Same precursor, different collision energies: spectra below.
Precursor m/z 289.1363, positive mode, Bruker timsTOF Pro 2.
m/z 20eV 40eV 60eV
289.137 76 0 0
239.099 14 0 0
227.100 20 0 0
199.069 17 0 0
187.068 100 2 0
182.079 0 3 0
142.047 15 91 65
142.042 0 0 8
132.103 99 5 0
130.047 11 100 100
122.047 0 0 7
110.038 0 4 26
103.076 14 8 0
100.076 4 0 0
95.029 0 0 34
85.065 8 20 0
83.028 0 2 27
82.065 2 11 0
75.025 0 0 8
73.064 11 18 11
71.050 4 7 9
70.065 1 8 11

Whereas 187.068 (C8H9F2N2O+) is the most intense fragment under gentle conditions, 130.047 (C6H6F2N+) prevails under harsh ones.
State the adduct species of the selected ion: [M+H]+. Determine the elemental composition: C13H18F2N2O3. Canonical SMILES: COCC(C)(CO)NCC(=O)Nc1ccc(F)cc1F. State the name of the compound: N-(2,4-difluorophenyl)-2-[(1-hydroxy-3-methoxy-2-methylpropan-2-yl)amino]acetamide.
